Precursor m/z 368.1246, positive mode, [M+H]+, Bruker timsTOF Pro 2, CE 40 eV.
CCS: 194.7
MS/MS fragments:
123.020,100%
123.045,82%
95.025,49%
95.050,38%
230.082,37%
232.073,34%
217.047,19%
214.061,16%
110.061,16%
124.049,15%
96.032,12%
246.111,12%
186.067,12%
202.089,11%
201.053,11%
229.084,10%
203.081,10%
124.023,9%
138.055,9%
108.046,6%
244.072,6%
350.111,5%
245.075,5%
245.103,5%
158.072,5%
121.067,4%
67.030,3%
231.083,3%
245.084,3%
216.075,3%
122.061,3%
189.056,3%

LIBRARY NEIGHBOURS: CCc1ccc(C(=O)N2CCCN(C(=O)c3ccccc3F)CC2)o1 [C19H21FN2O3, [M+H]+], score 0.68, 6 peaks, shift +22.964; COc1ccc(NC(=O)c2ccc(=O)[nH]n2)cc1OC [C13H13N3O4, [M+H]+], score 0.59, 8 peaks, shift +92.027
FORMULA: C19H17N3O5
RDBE: 13
SMILES: COc1ccc(Oc2cc(NC(=O)c3ccc(=O)[nH]n3)ccc2OC)cc1
